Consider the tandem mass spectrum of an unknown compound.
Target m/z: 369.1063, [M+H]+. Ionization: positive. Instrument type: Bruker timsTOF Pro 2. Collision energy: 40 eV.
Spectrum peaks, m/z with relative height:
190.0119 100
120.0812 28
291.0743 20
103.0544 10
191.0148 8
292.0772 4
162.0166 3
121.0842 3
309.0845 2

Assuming [M+H]+, subtracting the adduct gives 369.1063 - 1.0073 = 368.0990 Da for the neutral.
Accurate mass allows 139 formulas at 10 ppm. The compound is C17H15F3N2O4 (+1.7 ppm, 10 rings plus double bonds).
The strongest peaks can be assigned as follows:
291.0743 C15H10F3N2O+, loss of C2H6O3
190.0119 C7H3F3NO2+, loss of C10H13NO2
162.0166 C6H3F3NO+, loss of C11H13NO3
120.0812 C8H10N+, loss of C9H6F3NO4; phenylalanine immonium
103.0544 C8H7+, loss of C9H9F3N2O4
Cleavage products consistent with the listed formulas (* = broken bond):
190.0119 *C(=O)c1ccc(C(F)(F)F)[nH]c1=O
162.0166 *c1ccc(C(F)(F)F)[nH]c1=O
120.0812 *NC(*)Cc1ccccc1
103.0544 *C(*)Cc1ccccc1
Taken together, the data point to COC(=O)C(Cc1ccccc1)NC(=O)c1ccc(C(F)(F)F)[nH]c1=O (C17H15F3N2O4).
